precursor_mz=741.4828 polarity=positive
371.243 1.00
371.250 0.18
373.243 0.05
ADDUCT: [2M+H]+
NEUTRAL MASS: 370.2369
FORMULA: C21H30N4O2
FRAGMENTS: 371.243 C21H31N4O2+
INSTRUMENT: Bruker timsTOF Pro 2
COLLISION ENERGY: 20 eV
CCS: 269.8
